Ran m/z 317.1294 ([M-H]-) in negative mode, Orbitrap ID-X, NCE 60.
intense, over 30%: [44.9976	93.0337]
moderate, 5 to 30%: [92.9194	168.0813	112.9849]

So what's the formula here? C20H18N2O2.
